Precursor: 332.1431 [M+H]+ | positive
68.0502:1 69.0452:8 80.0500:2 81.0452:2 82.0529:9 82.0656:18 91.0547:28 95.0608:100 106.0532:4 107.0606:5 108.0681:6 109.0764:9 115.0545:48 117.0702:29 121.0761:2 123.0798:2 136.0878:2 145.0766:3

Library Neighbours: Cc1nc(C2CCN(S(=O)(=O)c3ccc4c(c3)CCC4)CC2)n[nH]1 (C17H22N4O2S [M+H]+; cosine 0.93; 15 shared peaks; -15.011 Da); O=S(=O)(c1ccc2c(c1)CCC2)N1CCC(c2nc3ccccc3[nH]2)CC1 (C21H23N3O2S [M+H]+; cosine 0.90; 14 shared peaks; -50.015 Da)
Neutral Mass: 331.1354
Formula: C17H21N3O2S
Fragments: 117.0702 C9H9+; 115.0545 C9H7+; 109.0764 C6H9N2+; 95.0608 C5H7N2+; 91.0547 C7H7+; 82.0656 C5H8N+; 82.0529 C4H6N2+; 69.0452 C3H5N2+
Groups: sulfonamide; benzene ring; piperidine; imidazole
Smiles: O=S(=O)(c1ccc2c(c1)CCC2)N1CCC(c2ncc[nH]2)CC1
Instrument: Bruker timsTOF Pro 2
Collision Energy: 60 eV
Ccs: 180.4
